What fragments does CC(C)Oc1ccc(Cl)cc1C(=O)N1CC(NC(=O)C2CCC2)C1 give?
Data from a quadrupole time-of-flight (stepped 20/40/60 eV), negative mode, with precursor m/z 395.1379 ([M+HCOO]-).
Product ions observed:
| m/z | rel. int. | ion |
|---|---|---|
| 98.061 | 91 | C5H8NO- |
| 126.996 | 322 | C6H4ClO- |
| 196.017 | 121 | C9H7ClNO2- |
| 208.017 | 103 | C10H7ClNO2- |
| 307.085 | 999 | C15H16ClN2O3- |
| 349.132 | 733 | C18H22ClN2O3- |
Ion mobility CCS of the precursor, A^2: 197.2
